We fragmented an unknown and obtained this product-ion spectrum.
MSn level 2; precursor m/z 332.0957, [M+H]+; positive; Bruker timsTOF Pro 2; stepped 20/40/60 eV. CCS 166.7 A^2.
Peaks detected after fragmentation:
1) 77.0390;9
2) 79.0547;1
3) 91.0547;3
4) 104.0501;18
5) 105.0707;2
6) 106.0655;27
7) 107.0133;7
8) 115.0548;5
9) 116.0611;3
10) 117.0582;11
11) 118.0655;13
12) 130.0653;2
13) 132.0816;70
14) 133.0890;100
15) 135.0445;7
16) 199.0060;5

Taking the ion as [M+H]+, the neutral mass is 332.0957 - 1.0073 = 331.0884 Da.
formula_candidates=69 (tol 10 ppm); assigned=C17H17NO4S; error=+1.8 ppm; rdbe=10
Product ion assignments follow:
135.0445 C8H7O2+, loss of C9H11NO2S
133.0890 C9H11N+, loss of C8H7O4S
132.0816 C9H10N+, loss of C8H8O4S
107.0133 C6H3O2+, loss of C11H15NO2S
106.0655 C7H8N+, loss of C10H10O4S
104.0501 C7H6N+, loss of C10H12O4S
77.0390 C6H5+, loss of C11H13NO4S; phenyl
Spectrum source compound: C=CCN(c1ccccc1)S(=O)(=O)c1ccc2c(c1)OCCO2, C17H17NO4S.
